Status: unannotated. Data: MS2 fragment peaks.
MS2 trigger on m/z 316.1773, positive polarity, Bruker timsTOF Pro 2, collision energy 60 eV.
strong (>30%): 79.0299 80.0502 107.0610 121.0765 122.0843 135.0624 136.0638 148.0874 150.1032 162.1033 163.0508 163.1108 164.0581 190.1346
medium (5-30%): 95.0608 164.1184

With [M+H]+ as the ion type, we get M = 316.1773 - 1.0073 = 315.1700.
24 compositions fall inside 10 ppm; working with C16H21N5O2 (+1.6 ppm; RDBE 9).
Explaining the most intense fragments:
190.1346 C11H16N3+, loss of C5H6N2O2
163.0508 C8H7N2O2+, loss of C8H15N3
162.1033 C9H12N3+, loss of C7H10N2O2
150.1032 C8H12N3+, loss of C8H10N2O2
121.0765 C7H9N2+, loss of C9H13N3O2
Each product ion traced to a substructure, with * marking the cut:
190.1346 *C1CCCN1c1ccnc(C(C)C)n1
163.0508 *CCC(*)c1ncc(OC)c(=O)[nH]1
162.1033 *CCN(*)c1ccnc(C(C)C)n1
150.1032 *CN(*)c1ccnc(C(C)C)n1
Annotation: COc1cnc(C2CCCN2c2ccnc(C(C)C)n2)[nH]c1=O, C16H21N5O2
